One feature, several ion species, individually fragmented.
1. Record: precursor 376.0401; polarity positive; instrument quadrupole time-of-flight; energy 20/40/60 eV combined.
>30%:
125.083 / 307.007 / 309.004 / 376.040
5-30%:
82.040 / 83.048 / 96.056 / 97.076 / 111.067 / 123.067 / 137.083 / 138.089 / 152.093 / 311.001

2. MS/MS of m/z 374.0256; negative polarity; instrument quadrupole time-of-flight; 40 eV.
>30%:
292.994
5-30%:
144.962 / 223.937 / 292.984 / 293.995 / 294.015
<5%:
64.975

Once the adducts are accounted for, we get 375.0328 from 376.0401 as [M+H]+, 375.0329 from 374.0256 as [M-H]-.
What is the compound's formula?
C13H15Cl2N5O2S
List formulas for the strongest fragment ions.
from the [M+H]+ precursor, 307.007 C11H13Cl2N2O2S+, 137.083 C6H9N4+, 125.083 C5H9N4+, 111.067 C4H7N4+, 82.040 C3H4N3+
Structure, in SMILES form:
C1CN(S(=O)(=O)c2cc(Cl)ccc2Cl)CCN1Cc1nc[nH]n1
